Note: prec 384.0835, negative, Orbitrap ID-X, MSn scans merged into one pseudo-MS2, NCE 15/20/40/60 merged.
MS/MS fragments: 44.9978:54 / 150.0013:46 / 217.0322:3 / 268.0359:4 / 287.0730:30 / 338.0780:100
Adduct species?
[M+HCOO]-
Monoisotopic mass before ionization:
339.0853
Molecular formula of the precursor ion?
C16H16F2N3O4S-
Major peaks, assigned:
338.0780 C15H14F2N3O2S-; 268.0359 C11H8F2N3OS-
Give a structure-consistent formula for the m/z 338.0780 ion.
C15H14F2N3O2S-
Which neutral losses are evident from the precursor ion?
CH2O2 (formic acid from the adduct) to 338.0780
Formula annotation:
C15H15F2N3O2S
Anyone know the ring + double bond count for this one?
9
Substructures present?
amide; alcohol; thioether; benzene ring; pyrazole
Annotation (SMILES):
O=C(Nc1ccc(SC(F)F)cc1)c1cc2n(n1)CCCC2O
